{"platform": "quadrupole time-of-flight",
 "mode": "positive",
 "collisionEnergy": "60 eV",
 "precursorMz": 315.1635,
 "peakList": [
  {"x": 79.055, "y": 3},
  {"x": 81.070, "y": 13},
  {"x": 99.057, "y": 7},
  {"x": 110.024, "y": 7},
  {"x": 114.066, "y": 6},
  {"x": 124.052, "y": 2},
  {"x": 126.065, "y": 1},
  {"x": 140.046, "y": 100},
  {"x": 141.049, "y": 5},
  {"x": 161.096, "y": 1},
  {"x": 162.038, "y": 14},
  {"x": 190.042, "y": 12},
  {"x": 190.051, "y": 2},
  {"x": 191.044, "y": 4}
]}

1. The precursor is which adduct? [M+H-H2O]+
2. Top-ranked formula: C14H22F2N4O3
3. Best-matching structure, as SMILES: O(c1cc(NC(=O)NCC2(O)CCCCCC2)nn1C)C(F)F
